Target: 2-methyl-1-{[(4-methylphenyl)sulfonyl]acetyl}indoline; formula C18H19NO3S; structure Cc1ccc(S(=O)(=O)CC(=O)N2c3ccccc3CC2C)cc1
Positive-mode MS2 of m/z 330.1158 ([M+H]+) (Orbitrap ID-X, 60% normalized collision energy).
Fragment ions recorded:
- DOMINANT: 91.0539 [C7H7+]; 106.0648 [C7H8N+]; 109.0645; 118.0648 [C8H8N+]; 134.0961 [C9H12N+]; 160.0755 [C10H10NO+]
- INTERMEDIATE: 43.0177 [C2H3O+]; 93.0570 [C6H7N+]; 132.0806 [C9H10N+]; 133.0883 [C9H11N+]; 142.0650 [C10H8N+]; 155.0159 [C7H7O2S+]; 157.0884 [C11H11N+]; 175.0992 [C11H13NO+]
- MINOR: 65.0382
